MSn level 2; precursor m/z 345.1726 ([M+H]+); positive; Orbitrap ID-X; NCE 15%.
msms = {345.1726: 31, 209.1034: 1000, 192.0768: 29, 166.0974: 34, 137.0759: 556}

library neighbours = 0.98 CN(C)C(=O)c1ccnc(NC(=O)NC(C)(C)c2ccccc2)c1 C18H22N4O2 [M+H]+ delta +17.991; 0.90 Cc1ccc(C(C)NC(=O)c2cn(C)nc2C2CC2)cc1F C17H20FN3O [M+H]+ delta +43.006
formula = C18H21FN4O2
precursor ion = C18H22FN4O2+
fragments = 209.1034 C9H13N4O2+, 166.0974 C8H12N3O+, 137.0759 C9H10F+
smiles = Cc1cc(F)ccc1C(C)NC(=O)Nc1ccc(C(=O)N(C)C)cn1
